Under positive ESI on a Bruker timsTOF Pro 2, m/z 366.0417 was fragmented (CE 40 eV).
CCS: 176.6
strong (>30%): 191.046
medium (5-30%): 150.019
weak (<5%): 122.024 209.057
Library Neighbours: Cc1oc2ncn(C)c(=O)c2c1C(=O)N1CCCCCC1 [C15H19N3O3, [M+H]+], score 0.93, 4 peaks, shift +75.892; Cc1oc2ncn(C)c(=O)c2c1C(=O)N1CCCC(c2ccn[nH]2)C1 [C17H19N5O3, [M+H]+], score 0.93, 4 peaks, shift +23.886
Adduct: [M+H]+
Formula: C16H13Cl2N3O3
Precursor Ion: C16H14Cl2N3O3+
Rdbe: 11
Groups: amide, benzene ring, furan, pyrimidine, aryl chloride
Smiles: c1(C(=O)N(C)c2cc(Cl)cc(Cl)c2)c(C)oc2ncn(C)c(=O)c12
